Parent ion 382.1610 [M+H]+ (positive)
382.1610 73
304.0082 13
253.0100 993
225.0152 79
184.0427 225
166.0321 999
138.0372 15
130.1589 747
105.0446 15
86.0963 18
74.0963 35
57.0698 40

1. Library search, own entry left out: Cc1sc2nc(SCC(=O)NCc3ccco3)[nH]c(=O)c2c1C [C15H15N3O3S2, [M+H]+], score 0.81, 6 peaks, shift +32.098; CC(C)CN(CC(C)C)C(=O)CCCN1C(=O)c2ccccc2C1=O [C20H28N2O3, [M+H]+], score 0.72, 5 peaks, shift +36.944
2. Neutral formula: C18H27N3O2S2
3. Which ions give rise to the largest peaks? 253.0100 C10H9N2O2S2+, 225.0152 C9H9N2OS2+, 130.1589 C8H20N+, 74.0963 C4H12N+, 57.0698 C4H9+
4. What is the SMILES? CCCCN(CCCC)C(=O)CSc1nc2sc(C)c(C)c2c(=O)[nH]1
5. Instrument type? Orbitrap ID-X
6. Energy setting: stepped or merged NCE 15/20/60
